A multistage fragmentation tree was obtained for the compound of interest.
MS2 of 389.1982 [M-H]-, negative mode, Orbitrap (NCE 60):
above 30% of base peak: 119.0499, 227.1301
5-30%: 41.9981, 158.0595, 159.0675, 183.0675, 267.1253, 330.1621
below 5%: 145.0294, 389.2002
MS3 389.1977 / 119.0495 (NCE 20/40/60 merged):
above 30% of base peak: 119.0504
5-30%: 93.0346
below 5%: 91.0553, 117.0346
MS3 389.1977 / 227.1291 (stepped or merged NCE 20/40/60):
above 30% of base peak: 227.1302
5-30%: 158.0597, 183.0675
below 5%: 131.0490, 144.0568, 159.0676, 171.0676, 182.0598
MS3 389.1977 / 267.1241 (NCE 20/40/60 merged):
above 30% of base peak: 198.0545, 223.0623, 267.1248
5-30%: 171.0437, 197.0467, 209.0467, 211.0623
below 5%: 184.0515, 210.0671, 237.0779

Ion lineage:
C23H25N4O2-, minus C15H18N4O gives C8H7O-
C23H25N4O2-, minus C10H10O2 gives C13H15N4-
C23H25N4O2-, minus C8H10O gives C15H15N4O-
1. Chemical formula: C23H26N4O2
2. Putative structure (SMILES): COc1ccc(CCC(=O)Nc2ccc3ncnc(N4CCCCC4)c3c2)cc1
3. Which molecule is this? 3-(4-METHOXYPHENYL)-N-[4-(PIPERIDIN-1-YL)QUINAZOLIN-6-YL]PROPANAMIDE
